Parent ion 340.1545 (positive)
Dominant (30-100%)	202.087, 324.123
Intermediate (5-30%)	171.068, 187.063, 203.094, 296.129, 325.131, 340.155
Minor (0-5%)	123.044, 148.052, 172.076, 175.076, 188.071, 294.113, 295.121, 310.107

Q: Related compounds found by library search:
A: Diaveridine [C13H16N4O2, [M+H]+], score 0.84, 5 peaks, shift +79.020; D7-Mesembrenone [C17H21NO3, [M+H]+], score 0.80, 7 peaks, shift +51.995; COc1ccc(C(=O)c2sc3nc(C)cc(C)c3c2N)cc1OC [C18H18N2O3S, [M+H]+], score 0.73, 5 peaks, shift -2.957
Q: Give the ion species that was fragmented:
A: [M+H]+
Q: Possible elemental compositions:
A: C11H23FN5O4P (+0.2 ppm), C20H21NO4 (+0.5 ppm), C12H22F5NO4 (+1.0 ppm), C15H22ClN5O2 (+3.0 ppm); 23 CHNOPSFCl formulas within 5 ppm
Q: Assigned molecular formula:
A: C20H21NO4
Q: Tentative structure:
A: O(C)c1cc(Cc2nccc3cc(OC)c(OC)cc23)ccc1OC
Q: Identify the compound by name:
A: papaverine
Q: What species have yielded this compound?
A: Papaver somniferum, Papaver triniifolium, Papaver armeniacum and 2 more
Q: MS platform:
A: Orbitrap ID-X
Q: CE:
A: 45% (normalized)
